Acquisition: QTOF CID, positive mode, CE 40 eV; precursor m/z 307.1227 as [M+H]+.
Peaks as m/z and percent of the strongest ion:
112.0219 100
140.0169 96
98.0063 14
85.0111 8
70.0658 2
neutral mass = 306.1150
precursor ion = C14H19N4O2S+
fragments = 140.0169 C6H6NOS+; 112.0219 C5H6NS+; 98.0063 C4H4NS+
diagnostic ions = 70.0658 = pyrrolinium (proline/pyrrolidine immonium)
formula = C14H18N4O2S
rdbe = 8
groups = amide, pyrrolidine, thiazole
smiles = CCc1nc(C2CCCN2C(=O)CCc2cscn2)no1
